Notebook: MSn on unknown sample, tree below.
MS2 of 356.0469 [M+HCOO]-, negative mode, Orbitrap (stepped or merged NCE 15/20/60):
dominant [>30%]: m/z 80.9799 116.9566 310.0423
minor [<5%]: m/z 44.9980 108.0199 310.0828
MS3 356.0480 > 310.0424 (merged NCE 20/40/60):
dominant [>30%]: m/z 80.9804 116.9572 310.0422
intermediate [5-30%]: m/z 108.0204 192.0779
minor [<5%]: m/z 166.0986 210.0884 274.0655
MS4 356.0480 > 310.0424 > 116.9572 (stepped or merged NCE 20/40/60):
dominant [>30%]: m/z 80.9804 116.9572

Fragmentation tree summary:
C14H15ClN3O4S- -(CH2O2)-> C13H13ClN3O2S- -(C9H11N3O2)-> C4H2ClS-
Formula	C13H14ClN3O2S
Smiles	O=C(Nc1cnn(CC2CCCO2)c1)c1ccc(Cl)s1
Name	5-chloro-N-{1-[(oxolan-2-yl)methyl]-1H-pyrazol-4-yl}thiophene-2-carboxamide
